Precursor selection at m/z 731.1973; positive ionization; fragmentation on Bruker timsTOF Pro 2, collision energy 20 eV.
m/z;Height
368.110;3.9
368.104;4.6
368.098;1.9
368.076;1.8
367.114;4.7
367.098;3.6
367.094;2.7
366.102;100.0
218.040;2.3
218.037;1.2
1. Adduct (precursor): [2M+H]+
2. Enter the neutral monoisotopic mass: 365.0946
3. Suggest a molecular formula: C18H15N5O2S
4. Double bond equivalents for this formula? 14
